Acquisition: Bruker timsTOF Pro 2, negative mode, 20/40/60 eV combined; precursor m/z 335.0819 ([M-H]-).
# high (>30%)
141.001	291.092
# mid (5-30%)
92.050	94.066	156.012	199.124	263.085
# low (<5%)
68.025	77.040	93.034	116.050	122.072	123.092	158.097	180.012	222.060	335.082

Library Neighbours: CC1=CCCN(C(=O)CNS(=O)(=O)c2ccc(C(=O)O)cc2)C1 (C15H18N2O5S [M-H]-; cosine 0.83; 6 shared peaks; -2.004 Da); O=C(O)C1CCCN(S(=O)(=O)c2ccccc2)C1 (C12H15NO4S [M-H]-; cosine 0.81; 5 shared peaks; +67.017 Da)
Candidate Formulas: C14H16N4O4S (-0.1 ppm), C13H14FN6O2P (-2.4 ppm), C12H21ClF3O3P (+6.8 ppm), C14H21FO4S2 (+7.9 ppm), C9H14ClFN8O3 (+9.0 ppm); 93 CHNOPSFCl formulas within 10 ppm
Formula: C14H16N4O4S
Smiles: O=C(O)c1ccccc1S(=O)(=O)N1CCCC(n2ccnn2)C1
